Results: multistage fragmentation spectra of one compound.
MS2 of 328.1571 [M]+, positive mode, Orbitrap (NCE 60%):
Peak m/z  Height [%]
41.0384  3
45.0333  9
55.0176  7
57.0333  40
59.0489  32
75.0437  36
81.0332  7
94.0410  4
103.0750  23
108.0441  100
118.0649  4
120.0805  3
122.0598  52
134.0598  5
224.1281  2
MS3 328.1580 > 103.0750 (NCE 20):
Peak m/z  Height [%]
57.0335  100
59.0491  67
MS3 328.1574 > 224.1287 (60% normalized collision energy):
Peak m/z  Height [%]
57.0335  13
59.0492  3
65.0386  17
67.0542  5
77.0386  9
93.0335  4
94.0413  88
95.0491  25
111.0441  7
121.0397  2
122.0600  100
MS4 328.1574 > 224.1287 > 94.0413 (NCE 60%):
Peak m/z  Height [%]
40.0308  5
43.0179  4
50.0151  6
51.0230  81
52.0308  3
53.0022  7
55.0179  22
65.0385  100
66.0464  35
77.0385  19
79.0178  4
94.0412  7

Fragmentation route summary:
C16H26NO4S+ -(C11H15NO2S)-> C5H11O2+
C16H26NO4S+ -(C4H8OS)-> C12H18NO3+ -(C6H12NO2)-> C6H6O+
Proposed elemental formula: C16H26NO4S+. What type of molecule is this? Phenol ethers. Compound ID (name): Suplatast. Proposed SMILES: CCOCC(O)COc1ccc(NC(=O)CC[S+](C)C)cc1.
